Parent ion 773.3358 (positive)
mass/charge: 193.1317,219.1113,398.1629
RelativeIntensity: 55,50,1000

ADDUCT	[2M+Na]+
FORMULA	C18H25N5O2S
SMILES	O=C(CC1CCCC1)NCCNC(=O)Nc1ccnn1Cc1cccs1
INSTRUMENT	Bruker timsTOF Pro 2
COLLISION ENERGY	20/40/60 eV combined
CCS	277.3
